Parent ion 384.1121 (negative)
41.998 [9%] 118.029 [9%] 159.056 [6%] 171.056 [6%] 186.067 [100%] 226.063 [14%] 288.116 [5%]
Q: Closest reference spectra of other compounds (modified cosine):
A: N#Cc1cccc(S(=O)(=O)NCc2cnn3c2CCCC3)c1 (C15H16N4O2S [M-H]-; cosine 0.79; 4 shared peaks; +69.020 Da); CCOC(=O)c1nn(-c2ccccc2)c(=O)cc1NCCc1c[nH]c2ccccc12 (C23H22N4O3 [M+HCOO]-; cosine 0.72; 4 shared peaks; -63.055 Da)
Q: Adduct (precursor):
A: [M+Cl]-
Q: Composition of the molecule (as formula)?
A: C20H19N3O3
Q: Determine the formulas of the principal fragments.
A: 226.063 C12H8N3O2-, 186.067 C10H8N3O-, 41.998 CNO-
Q: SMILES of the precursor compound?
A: c1cccc(CCC(=O)Nc2cnc(-c3cccc(O)c3)nc2)c1OC
Q: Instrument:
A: Orbitrap ID-X
Q: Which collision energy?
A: NCE 60%
